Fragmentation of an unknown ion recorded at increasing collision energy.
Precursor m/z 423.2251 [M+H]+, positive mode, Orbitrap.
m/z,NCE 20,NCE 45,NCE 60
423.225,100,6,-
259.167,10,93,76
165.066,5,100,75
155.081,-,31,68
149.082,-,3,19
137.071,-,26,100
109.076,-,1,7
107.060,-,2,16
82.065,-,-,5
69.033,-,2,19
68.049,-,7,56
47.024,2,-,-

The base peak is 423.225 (C21H27N8O2+) when the collision energy is low and 137.071 (C7H9N2O+) when it is high.
Fragment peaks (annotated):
259.167 C13H19N6+; 165.066 C8H9N2O2+; 149.082 C7H9N4+; 137.071 C7H9N2O+; 107.060 C6H7N2+; 69.033 C4H5O+; 68.049 C4H6N+
Formula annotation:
C21H26N8O2
Structure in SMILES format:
Cc1ncn(CC(=O)N2CC3CN(c4ccc5nnc(CC)n5n4)CC3C2)c(=O)c1C
